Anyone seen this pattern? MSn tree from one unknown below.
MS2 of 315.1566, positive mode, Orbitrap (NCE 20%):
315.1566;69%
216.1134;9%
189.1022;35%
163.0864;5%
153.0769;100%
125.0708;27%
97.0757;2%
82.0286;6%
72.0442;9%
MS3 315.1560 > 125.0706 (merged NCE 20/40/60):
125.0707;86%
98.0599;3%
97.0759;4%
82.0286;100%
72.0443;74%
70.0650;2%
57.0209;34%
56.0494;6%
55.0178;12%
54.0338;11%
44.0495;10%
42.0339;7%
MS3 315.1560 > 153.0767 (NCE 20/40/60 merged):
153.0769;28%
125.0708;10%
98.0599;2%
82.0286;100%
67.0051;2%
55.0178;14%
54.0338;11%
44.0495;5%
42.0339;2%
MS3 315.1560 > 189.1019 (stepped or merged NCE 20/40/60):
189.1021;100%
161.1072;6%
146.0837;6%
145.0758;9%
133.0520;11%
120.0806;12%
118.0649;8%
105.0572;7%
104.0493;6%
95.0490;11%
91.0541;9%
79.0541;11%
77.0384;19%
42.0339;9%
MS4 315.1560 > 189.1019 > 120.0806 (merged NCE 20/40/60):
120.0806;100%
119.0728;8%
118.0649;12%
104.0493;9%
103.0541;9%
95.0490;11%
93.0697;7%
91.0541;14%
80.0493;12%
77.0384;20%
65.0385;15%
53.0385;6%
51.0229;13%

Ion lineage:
C15H19N6O2+ -(C9H10N2O)-> C6H9N4O+
C15H19N6O2+ -(C4H6N4O)-> C11H13N2O+
ADDUCT	[M+H]+
FORMULA	C15H18N6O2
SMILES	Cc1nn(CCNC(=O)c2cn(C)nn2)c(C)c1-c1ccco1
